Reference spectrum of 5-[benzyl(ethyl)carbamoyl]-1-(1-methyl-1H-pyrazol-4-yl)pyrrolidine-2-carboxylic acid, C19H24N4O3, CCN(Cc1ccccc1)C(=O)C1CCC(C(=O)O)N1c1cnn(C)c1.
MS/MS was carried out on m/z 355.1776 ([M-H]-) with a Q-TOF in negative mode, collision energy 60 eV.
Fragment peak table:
77.0392=0.09
80.0392=0.17
81.0334=0.03
106.0411=0.30
107.0494=1.00
120.0570=0.07
122.0711=0.05
133.0280=0.07
